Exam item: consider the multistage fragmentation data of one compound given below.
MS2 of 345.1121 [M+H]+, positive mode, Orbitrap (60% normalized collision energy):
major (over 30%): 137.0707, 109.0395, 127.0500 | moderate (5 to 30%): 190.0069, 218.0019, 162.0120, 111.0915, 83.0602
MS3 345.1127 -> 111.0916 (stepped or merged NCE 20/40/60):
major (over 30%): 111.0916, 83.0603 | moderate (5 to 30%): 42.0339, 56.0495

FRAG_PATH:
C15H17N6O2S+ -(C9H6N4O2S)-> C6H11N2+
Formula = C15H16N6O2S
Smiles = CCn1nc(C)cc1C(=O)Nc1nc(-c2c[nH]c(C(N)=O)c2)cs1
